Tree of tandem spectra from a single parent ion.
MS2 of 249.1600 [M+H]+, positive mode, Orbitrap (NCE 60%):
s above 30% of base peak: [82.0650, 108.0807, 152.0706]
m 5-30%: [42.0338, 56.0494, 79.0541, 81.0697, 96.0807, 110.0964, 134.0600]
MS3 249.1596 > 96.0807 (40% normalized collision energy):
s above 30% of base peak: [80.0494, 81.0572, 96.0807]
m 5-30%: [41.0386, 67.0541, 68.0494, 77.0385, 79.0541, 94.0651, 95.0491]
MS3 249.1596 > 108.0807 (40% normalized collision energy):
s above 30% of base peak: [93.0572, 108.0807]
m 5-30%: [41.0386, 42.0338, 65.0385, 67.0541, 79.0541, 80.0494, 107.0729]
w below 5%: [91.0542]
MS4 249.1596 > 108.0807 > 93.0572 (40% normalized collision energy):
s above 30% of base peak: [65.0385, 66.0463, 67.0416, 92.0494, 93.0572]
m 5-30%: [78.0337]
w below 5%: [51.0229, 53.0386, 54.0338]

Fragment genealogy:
C14H21N2O2+ -(C8H11NO2)-> C6H10N+
C14H21N2O2+ -(C7H11NO2)-> C7H10N+ -(CH3)-> C6H7N+
Which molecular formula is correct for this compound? C14H20N2O2. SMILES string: Cc1cc(C(=O)O)c(C)n1C1CN2CCC1CC2.
